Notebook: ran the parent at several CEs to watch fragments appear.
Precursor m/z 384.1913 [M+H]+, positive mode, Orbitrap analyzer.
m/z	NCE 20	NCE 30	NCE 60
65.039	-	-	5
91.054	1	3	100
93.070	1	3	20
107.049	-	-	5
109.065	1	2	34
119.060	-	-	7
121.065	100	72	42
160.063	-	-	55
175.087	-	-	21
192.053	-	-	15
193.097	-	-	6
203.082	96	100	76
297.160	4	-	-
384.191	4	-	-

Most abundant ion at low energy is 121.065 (C8H9O+); at high energy it is 91.054 (C7H7+).
{"fragments": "203.082 C11H11N2O2+, 175.087 C10H11N2O+, 160.063 C9H8N2O+, 121.065 C8H9O+, 109.065 C7H9O+, 93.070 C7H9+, 91.054 C7H7+", "formula": "C21H25N3O4", "smiles": "COc1ccccc1CN(CCO)C(=O)c1ccc2c(c1)NC(=O)C(C)N2C"}
